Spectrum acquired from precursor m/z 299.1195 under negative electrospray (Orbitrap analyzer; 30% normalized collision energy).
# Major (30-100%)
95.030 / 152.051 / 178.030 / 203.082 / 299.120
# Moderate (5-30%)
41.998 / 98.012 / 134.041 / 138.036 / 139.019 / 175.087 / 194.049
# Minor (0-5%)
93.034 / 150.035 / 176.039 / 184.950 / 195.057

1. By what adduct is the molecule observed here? [M-H]-
2. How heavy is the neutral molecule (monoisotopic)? 300.1274
3. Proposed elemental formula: C17H17FN2O2
4. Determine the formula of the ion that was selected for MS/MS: C17H16FN2O2-
5. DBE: 10
6. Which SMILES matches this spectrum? CC(NC(=O)CNC(=O)c1cccc(F)c1)c1ccccc1
